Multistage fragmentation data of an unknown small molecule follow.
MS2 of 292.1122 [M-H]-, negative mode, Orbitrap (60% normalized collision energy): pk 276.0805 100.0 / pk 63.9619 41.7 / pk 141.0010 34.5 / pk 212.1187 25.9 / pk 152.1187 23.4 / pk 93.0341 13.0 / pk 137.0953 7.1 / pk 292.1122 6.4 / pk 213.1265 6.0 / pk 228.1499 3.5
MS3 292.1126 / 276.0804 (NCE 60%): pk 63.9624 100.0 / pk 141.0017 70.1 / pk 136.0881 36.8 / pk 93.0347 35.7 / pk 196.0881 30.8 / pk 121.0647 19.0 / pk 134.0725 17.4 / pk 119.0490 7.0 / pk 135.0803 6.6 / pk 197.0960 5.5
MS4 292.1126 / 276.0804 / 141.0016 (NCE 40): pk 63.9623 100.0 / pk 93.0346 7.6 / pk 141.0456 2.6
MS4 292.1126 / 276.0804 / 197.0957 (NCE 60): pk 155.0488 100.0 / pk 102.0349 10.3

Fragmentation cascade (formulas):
C14H18N3O2S-, minus CH4 gives C13H14N3O2S-, minus C7H9N3 gives C6H5O2S-
1. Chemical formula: C14H19N3O2S
2. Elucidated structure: Cn1nc(C(C)(C)C)cc1NS(=O)(=O)c1ccccc1
